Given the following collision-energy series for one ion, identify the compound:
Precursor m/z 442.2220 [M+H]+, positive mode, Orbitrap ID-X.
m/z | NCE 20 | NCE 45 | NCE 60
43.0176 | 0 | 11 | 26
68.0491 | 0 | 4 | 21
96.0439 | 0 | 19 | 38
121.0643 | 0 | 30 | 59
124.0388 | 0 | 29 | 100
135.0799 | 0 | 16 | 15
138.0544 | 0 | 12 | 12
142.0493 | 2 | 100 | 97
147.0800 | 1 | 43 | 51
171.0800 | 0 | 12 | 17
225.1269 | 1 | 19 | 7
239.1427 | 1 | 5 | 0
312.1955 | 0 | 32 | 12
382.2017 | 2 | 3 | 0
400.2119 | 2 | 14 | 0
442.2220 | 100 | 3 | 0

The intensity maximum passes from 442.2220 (C25H32NO6+) at low energy to 124.0388 (C6H6NO2+) at high energy.
- Based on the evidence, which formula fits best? C25H31NO6
- Give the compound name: Deflazacort
- Can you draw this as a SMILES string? CC(=O)OCC(=O)C12N=C(C)OC1CC1C3CCC4=CC(=O)C=CC4(C)C3C(O)CC12C
